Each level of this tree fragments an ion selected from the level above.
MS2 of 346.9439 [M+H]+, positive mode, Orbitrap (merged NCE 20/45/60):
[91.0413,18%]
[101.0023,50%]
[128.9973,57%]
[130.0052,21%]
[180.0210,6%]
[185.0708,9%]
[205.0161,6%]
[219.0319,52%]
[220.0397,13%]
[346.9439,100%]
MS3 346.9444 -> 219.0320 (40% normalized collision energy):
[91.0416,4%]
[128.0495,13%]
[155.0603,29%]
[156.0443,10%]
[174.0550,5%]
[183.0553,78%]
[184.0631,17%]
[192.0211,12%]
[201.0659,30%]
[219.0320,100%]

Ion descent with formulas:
C11H9ClIN2O+ -(HI)-> C11H8ClN2O+
Which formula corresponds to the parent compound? C11H8ClIN2O. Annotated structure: c1cc(Oc2ccc(I)nc2C)cc(Cl)n1. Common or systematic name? 3-((2-chloropyridin-4-yl)oxy)-6-iodo-2-methylpyridine.
